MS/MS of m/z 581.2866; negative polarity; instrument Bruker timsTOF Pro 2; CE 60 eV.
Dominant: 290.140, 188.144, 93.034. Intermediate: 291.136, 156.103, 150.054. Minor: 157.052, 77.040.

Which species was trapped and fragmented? [2M-H]-
Monoisotopic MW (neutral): 291.1471
Proposed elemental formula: C16H21NO4
Composition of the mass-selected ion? C32H41N2O8-
Proposed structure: O=C(O)CC1CCCN(C(=O)COc2ccccc2)CC1
